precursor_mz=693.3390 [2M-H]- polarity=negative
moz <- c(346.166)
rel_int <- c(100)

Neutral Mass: 347.1733
Formula: C19H25NO5
Fragments: 346.166 C19H24NO5-
Instrument: Bruker timsTOF Pro 2
Collision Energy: 20 eV
Ccs: 253.6
